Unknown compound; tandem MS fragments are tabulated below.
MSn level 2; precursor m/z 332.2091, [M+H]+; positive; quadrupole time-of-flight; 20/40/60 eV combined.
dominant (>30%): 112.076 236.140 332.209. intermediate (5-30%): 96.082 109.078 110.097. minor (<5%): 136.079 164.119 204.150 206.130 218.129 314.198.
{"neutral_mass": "331.2008", "precursor_ion": "C17H26N5O2+", "fragments": "236.140 C12H18N3O2+, 112.076 C6H10NO+, 96.082 C6H10N+", "formula": "C17H25N5O2", "rdbe": "8", "groups": "alcohol; tertiary amine; piperidine; pyrazole", "smiles": "Cn1nccc1CCN1CCCC(O)(Cc2nc(C3CC3)no2)C1", "name": "3-[(3-cyclopropyl-1,2,4-oxadiazol-5-yl)methyl]-1-[2-(1-methyl-1H-pyrazol-5-yl)ethyl]piperidin-3-ol"}
